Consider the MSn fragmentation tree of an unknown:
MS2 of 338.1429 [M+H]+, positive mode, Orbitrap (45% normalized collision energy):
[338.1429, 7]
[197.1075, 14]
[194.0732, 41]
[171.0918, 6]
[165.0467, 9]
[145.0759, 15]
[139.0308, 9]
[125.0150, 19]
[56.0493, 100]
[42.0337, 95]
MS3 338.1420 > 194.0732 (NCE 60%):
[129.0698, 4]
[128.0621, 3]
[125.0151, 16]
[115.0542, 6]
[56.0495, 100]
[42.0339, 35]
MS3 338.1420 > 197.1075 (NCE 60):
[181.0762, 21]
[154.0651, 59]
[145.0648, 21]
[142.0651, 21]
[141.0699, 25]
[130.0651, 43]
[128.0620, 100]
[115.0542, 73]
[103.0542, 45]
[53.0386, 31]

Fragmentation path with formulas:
C20H21ClN3+ -(C9H8N2)-> C11H13ClN+
C20H21ClN3+ -(C7H8ClN)-> C13H13N2+
Formula: C20H20ClN3
Class: Diphenylmethanes
Smiles: c1cc(C2(c3ccc(-c4cn[nH]c4)cc3)CCNCC2)ccc1Cl
